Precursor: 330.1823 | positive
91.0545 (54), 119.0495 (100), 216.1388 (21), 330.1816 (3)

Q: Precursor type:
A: [M+H]+
Q: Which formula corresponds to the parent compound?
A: C18H23N3O3
Q: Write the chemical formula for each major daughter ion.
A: 216.1388 C14H18NO+, 119.0495 C8H7O+, 91.0545 C7H7+
Q: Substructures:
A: amide; methoxy; benzene ring
Q: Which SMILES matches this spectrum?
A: COCc1nc(C2CCCCCN2C(=O)c2cccc(C)c2)no1
Q: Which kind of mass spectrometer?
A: Bruker timsTOF Pro 2
Q: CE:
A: 20/40/60 eV combined
Q: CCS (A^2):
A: 179.2
